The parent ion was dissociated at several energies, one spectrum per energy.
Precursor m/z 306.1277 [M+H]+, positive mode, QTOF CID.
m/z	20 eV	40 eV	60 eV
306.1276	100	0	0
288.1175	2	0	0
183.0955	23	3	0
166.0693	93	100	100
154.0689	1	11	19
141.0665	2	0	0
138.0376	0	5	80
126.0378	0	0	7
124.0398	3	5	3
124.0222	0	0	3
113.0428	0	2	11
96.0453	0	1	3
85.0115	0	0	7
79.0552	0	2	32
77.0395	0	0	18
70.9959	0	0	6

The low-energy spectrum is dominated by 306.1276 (C15H20N3O2S+), the high-energy spectrum by 166.0693 (C9H12NS+).
1. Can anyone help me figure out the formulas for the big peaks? 183.0955 C9H15N2S+, 166.0693 C9H12NS+, 154.0689 C8H12NS+, 138.0376 C7H8NS+
2. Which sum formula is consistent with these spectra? C15H19N3O2S
3. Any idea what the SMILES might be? n1c(CCNC(=O)Cc2cc(C)on2)sc2c1CCCC2
4. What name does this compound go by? 2-(5-methyl-1,2-oxazol-3-yl)-N-[2-(4,5,6,7-tetrahydro-1,3-benzothiazol-2-yl)ethyl]acetamide
